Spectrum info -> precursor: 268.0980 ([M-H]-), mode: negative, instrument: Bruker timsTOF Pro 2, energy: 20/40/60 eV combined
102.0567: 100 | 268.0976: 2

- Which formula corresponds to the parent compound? C13H16FNO4
- Structure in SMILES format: c1cc(CC(=O)NC(CC)C(=O)O)cc(F)c1OC
